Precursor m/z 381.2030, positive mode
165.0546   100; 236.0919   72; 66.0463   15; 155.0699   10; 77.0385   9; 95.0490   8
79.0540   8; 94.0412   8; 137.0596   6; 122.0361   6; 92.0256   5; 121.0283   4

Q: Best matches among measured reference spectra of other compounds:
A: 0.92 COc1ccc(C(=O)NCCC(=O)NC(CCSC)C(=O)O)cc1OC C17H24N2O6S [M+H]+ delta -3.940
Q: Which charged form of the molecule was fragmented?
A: [M+H]+
Q: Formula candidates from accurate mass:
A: C19H28N2O6 (+2.6 ppm), C15H27F3N6S (-3.4 ppm), C19H37ClOS2 (-4.5 ppm); 36 CHNOPSFCl formulas within 5 ppm
Q: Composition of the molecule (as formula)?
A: C19H28N2O6
Q: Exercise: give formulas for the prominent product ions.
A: 236.0919 C12H14NO4+; 165.0546 C9H9O3+; 66.0463 C5H6+
Q: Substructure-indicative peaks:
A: 77.0385 = phenyl
Q: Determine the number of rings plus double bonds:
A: 7
Q: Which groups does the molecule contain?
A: ester, amide, methoxy, benzene ring
Q: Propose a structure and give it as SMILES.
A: COC(=O)C(CC(C)C)NC(=O)CCNC(=O)c1ccc(OC)c(OC)c1
Q: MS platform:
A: Orbitrap ID-X, MSn scans merged into one pseudo-MS2
Q: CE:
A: merged NCE 20/30/40/60
